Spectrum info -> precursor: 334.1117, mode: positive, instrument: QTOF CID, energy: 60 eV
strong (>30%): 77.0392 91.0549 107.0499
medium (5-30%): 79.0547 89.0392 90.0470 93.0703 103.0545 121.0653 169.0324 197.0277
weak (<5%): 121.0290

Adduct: [M+H]+
Formula: C17H19NO4S
Smiles: Cc1ccc(S(C)(=O)=O)cc1C(=O)N1CCCc2occc2C1
